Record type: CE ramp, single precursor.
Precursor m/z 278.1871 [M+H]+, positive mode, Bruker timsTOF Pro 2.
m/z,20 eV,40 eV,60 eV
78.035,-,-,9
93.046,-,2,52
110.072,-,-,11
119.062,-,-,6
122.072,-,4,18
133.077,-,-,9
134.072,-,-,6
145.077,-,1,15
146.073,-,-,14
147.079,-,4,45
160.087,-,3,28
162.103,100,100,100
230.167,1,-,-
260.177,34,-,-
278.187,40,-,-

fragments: 260.177 C15H22N3O+; 162.103 C9H12N3+; 160.087 C9H10N3+; 146.073 C8H8N3+; 145.077 C9H9N2+; 122.072 C6H8N3+; 110.072 C5H8N3+; 93.046 C5H5N2+
formula: C15H23N3O2
smiles: CC1(O)CCOCC1C1CCCN1c1nccc(C)n1
